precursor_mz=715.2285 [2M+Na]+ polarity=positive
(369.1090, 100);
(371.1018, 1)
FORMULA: C17H19ClN4O2
RDBE: 10
INSTRUMENT: Bruker timsTOF Pro 2
COLLISION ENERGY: 20 eV
CCS: 281.5
